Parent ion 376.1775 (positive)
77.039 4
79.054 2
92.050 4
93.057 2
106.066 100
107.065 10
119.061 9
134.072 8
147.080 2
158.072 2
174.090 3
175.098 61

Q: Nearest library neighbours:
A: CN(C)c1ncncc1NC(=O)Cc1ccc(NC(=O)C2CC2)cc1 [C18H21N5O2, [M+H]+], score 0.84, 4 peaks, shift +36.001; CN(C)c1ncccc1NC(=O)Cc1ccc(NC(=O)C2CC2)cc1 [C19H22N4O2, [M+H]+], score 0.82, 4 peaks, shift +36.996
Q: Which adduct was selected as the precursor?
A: [M+H]+
Q: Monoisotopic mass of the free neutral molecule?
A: 375.1695
Q: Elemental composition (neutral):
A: C21H21N5O2
Q: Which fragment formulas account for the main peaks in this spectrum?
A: 175.098 C9H11N4+; 119.061 C7H7N2+; 106.066 C7H8N+
Q: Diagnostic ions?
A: 77.039 = phenyl
Q: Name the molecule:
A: N-[4-({[3-(5-methyl-1H-1,2,4-triazol-3-yl)phenyl]carbamoyl}methyl)phenyl]cyclopropanecarboxamide
Q: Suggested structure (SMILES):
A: Cc1nc(-c2cccc(NC(=O)Cc3ccc(NC(=O)C4CC4)cc3)c2)n[nH]1
Q: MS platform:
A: Bruker timsTOF Pro 2
Q: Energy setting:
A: 60 eV
Q: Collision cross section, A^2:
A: 189.9
